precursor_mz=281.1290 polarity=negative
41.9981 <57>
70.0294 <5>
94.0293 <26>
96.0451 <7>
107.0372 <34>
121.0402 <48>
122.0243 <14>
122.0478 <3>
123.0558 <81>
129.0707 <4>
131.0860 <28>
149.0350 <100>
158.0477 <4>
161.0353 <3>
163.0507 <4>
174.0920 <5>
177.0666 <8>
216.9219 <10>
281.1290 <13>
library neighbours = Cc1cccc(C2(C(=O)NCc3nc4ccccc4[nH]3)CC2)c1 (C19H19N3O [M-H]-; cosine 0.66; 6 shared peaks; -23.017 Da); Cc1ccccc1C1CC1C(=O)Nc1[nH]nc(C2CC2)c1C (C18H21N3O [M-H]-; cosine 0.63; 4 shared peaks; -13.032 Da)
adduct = [M-H]-
formula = C17H18N2O2
diagnostic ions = 41.9981 = cyanate
smiles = CC1(c2ccccc2)CC1C(=O)NCc1cncc(O)c1
instrument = Orbitrap ID-X
collision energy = 45% (normalized)
